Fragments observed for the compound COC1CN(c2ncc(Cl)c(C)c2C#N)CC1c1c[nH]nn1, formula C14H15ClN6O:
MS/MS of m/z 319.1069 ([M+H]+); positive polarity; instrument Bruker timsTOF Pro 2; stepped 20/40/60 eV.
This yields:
| m/z | rel. int. |
|---|---|
| 319.1070 | 976 |
| 274.0747 | 429 |
| 259.0753 | 705 |
| 242.0484 | 194 |
| 232.0640 | 223 |
| 230.0490 | 999 |
| 224.0598 | 201 |
| 223.0986 | 189 |
| 218.0486 | 194 |
| 196.0872 | 155 |
| 192.0333 | 545 |
| 151.0065 | 163 |
| 123.9955 | 204 |
| 112.0765 | 328 |
| 92.0502 | 404 |
| 80.0503 | 383 |
CCS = 170.0
